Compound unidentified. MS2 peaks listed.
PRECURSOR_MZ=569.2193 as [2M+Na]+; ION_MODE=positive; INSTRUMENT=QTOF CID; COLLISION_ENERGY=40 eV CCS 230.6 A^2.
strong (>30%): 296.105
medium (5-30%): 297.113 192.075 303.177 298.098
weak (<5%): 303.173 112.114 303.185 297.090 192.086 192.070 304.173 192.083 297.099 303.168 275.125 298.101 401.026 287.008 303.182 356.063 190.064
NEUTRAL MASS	273.1147
FORMULA	C11H19N3O3S
RDBE	4
NAME	1-ethyl-2-methyl-N-[(1r,3s)-3-hydroxy-3-methylcyclobutyl]-1H-imidazole-4-sulfonamide
SMILES	CCn1cc(S(=O)(=O)NC2CC(C)(O)C2)nc1C
